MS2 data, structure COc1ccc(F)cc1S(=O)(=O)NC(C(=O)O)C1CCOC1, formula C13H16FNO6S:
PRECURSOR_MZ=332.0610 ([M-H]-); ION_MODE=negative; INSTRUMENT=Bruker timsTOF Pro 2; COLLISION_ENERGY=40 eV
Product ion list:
high:
95.0307 [C6H4F-]	125.0412 [C7H6FO-]	204.0140 [C7H7FNO3S-]
mid:
123.0255 [C7H4FO-]	125.0287	189.0025 [C7H6FO3S-]
